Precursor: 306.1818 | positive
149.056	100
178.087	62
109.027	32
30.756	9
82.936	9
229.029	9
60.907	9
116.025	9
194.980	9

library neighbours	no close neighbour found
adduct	[M+H]+
candidate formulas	C16H23N3O3 (+1.9 ppm), C14H28NO4P (-3.5 ppm), C9H20FN9O2 (+7.0 ppm), C13H27N3O3S (-9.1 ppm); 16 CHNOPSFCl formulas within 10 ppm
formula	C16H23N3O3
precursor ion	C16H24N3O3+
smiles	C1CN(C(=O)c2ccoc2C)CCN1C(C)C(=O)NC1CC1
name	N-cyclopropyl-2-[4-(2-methylfuran-3-carbonyl)piperazin-1-yl]propanamide
instrument	Bruker timsTOF Pro 2
collision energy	40 eV
ccs	176.2
